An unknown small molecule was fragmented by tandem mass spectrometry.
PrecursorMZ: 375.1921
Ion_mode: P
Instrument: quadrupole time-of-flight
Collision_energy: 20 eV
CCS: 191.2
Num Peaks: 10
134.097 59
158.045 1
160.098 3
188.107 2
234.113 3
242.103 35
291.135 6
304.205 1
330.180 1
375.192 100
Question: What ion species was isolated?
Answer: [M+H]+
Question: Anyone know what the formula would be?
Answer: C20H26N2O5
Question: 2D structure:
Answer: Cc1cccc(N2CC(C(=O)N(CC(=O)O)C3CCOCC3)CC2=O)c1C
Question: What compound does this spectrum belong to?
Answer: 2-{1-[1-(2,3-dimethylphenyl)-5-oxopyrrolidin-3-yl]-N-(oxan-4-yl)formamido}acetic acid
